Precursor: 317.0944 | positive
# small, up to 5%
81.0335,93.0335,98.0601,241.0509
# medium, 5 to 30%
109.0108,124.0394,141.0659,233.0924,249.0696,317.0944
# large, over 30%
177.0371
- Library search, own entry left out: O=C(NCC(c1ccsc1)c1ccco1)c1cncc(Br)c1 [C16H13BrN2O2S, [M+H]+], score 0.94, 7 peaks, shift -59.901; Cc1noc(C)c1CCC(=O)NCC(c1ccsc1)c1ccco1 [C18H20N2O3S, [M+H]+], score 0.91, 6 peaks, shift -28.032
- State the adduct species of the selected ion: [M+H]+
- If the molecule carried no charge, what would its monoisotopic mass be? 316.0882
- What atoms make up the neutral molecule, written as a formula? C16H16N2O3S
- Structure, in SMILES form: Cc1noc(C)c1C(=O)NCC(c1ccco1)c1cccs1
- Name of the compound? N-[2-(furan-2-yl)-2-(thiophen-2-yl)ethyl]-3,5-dimethyl-1,2-oxazole-4-carboxamide
- Which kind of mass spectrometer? Orbitrap ID-X
- Which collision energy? 15% (normalized)
